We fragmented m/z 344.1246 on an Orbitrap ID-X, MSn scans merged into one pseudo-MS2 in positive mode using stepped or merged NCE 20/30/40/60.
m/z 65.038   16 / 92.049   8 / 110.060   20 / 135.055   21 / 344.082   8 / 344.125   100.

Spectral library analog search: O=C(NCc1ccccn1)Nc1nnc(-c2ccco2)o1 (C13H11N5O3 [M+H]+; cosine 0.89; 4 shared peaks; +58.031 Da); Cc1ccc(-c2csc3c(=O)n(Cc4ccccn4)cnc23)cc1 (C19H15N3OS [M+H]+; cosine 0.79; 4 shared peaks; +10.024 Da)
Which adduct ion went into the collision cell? [M+Na]+
Which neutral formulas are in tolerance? C13H16FN7O2 (+1.3 ppm), C20H19NO3 (-3.5 ppm), C18H18F3NO (+4.1 ppm), C16H15N7O (+4.9 ppm); 21 CHNOPSFCl formulas within 5 ppm
What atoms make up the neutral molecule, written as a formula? C20H19NO3
Structural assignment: COCCOc1ccccc1C(=O)Nc1cccc2ccccc12
Compound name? 2-(2-methoxyethoxy)-N-(1-naphthyl)benzamide
